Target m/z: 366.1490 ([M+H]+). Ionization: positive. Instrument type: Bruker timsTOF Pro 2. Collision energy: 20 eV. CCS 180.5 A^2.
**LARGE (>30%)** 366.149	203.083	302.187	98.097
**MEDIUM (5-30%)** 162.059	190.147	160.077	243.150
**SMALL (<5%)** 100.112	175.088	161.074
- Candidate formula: C17H23N3O4S
- Which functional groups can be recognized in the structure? imide, aniline nitrogen, sulfonamide, benzene ring, piperidine
- Structure, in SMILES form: CC1CCN(S(=O)(=O)Nc2ccc(C3CC(=O)NC(=O)C3)cc2)CC1
